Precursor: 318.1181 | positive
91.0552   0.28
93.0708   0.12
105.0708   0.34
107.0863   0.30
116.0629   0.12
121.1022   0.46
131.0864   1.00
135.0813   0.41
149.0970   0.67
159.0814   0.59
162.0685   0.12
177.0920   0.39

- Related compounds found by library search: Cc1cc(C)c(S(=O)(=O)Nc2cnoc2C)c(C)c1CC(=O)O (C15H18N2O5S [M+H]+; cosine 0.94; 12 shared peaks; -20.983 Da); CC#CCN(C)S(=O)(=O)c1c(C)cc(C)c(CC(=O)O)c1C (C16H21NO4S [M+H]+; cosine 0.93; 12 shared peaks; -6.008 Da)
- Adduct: [M+H]+
- Mass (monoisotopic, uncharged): 317.1097
- Empirical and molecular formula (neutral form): C14H20FNO4S
- Suggested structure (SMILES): Cc1cc(C)c(S(=O)(=O)N(C)CCF)c(C)c1CC(=O)O
- Instrument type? Bruker timsTOF Pro 2
- Energy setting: 40 eV
